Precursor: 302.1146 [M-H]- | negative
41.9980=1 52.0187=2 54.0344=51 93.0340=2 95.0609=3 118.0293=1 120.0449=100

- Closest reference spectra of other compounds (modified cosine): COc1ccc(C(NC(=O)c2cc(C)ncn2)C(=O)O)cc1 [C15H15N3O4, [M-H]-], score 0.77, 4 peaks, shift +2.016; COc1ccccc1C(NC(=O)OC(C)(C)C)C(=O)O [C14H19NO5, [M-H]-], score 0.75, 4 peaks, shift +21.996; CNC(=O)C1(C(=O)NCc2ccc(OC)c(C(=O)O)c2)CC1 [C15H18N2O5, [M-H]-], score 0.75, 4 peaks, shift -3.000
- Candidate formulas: C15H17N3O4 (-0.1 ppm), C15H23ClFNS (-1.7 ppm), C11H21F3NO3P (+2.5 ppm), C8H14F5N7 (-4.0 ppm); 17 CHNOPSFCl formulas within 5 ppm
- Formula: C15H17N3O4
- Give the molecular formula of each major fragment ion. 120.0449 C7H6NO-
- Annotated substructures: carboxylic acid; amide; methoxy; benzene ring; pyrazole
- Give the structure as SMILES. COc1ccc(C(NC(=O)c2cc(C)nn2C)C(=O)O)cc1
- Which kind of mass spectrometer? Orbitrap ID-X
- CE: 60% (normalized)
